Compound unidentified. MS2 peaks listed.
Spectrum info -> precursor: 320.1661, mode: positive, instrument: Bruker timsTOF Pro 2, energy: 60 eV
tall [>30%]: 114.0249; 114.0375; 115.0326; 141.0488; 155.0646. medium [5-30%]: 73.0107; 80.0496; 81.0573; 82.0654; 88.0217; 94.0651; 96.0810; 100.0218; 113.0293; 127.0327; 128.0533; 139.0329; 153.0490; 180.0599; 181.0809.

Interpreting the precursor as [M+H]+ gives M = 320.1661 - 1.0073, i.e. 319.1588 Da.
Taking C14H21N7S from the 28 candidates at 10 ppm (+2.8 ppm error, RDBE 8).
Annotated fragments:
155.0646 C7H11N2S+, loss of C7H11N5
141.0488 C6H9N2S+, loss of C8H13N5
115.0326 C4H7N2S+, loss of C10H15N5
114.0249 C4H6N2S+, loss of C10H16N5
96.0810 C6H10N+, loss of C8H12N6S
The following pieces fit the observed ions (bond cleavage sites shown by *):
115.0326 *N(*)c1nc(C)cs1
114.0249 *N(*)c1nc(C)cs1
Pretty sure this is c1sc(N2CCN(Cc3nnnn3C3CC3)CC2C)nc1C - formula checks out as C14H21N7S.
